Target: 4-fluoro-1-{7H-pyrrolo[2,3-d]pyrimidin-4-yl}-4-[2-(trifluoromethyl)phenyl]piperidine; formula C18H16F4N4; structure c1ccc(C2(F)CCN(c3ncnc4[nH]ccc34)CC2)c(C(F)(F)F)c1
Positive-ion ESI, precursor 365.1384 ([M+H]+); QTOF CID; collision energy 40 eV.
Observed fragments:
mz=118.041; int=3.4
mz=147.067; int=100.0
mz=345.133; int=82.9
mz=365.139; int=34.9
